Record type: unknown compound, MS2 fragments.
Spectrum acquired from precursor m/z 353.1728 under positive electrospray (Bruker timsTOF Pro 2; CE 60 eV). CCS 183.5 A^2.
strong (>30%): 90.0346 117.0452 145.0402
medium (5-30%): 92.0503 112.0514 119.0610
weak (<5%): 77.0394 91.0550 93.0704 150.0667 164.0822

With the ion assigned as [M+H]+, the free molecule has mass 353.1728 - 1.0073 = 352.1655.
Neutral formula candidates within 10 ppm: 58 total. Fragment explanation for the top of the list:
C15H21FN6O3 -1.1 ppm, 100%
C18H20N6O2 +2.1 ppm, 100%
C16H25N4O3P -2.6 ppm, 100%
C17H25ClN4O2 -3.1 ppm, 100%
C17H24N2O6 +5.9 ppm, 100%
No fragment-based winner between C18H20N6O2 and C17H24N2O6; C18H20N6O2 is assigned (+2.1 ppm, RDBE 12).
Peak-by-peak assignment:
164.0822 C8H10N3O+, loss of C10H11N3O
150.0667 C7H8N3O+, loss of C11H13N3O
145.0402 C8H5N2O+, loss of C10H16N4O
119.0610 C7H7N2+, loss of C11H14N4O2
117.0452 C7H5N2+, loss of C11H16N4O2
112.0514 C4H6N3O+, loss of C14H15N3O
77.0394 C6H5+, loss of C12H16N6O2
Assign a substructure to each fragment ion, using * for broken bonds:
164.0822 *C(c1n[nH]c(=O)n1C)C(*)C1CC1
145.0402 *C(=O)c1ncc2ccccn12
119.0610 *c1ncc2ccccn12
117.0452 *c1ncc2ccccn12
The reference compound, Cn1c(C2C(C3CC3)CCN2C(=O)c2ncc3ccccn23)n[nH]c1=O, has the formula C18H20N6O2.
